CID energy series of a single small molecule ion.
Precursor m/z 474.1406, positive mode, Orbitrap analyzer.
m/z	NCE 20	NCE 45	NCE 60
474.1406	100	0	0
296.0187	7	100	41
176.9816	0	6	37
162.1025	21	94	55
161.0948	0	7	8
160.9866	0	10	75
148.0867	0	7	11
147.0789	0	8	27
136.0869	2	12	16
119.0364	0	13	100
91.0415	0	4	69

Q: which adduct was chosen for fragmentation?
[M+H]+
What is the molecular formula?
C22H21F2N5O3S
Deduced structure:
Fc1cc(S(=O)(=O)Nc2cccc(C(=O)N3CCCC(c4ccnc(N)n4)C3)c2)ccc1F
